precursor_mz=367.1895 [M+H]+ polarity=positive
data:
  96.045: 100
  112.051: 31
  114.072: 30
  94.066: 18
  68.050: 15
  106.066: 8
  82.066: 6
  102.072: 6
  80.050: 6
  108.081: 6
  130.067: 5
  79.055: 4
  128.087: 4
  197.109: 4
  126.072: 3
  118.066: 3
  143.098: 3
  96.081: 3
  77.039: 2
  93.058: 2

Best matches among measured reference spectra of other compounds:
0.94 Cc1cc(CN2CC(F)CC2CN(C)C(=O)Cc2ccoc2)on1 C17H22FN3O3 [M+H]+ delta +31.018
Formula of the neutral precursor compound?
C16H23FN6O3
Annotated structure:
Cc1cc(CN2CC(F)CC2CN(C)C(=O)Cn2ncn(C)c2=O)on1
Instrument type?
Bruker timsTOF Pro 2
CE:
60 eV
Collision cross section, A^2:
178.2
